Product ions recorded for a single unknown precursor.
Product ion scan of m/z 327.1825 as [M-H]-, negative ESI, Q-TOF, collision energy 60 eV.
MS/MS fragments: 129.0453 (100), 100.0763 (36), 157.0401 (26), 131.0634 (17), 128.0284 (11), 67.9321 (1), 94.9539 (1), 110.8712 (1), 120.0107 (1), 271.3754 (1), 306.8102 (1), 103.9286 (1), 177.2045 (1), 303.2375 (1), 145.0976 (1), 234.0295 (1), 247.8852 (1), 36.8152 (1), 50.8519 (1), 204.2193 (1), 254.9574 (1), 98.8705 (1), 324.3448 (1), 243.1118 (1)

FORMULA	C18H24N4O2
SMILES	c12ccc(CC(=O)N3CCCC(C(=O)NCCC)C3)cc1[nH]nc2
